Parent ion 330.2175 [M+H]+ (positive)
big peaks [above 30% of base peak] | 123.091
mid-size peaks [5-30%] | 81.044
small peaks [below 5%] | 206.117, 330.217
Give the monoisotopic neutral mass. 329.2103
Which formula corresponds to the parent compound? C19H27N3O2
Main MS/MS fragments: 123.091 C7H11N2+, 81.044 C4H5N2+
What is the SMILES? COc1cc2c(cc1OC)CCN(Cc1cnn(C(C)C)c1)CC2
Instrument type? Orbitrap ID-X
Collision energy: NCE 20
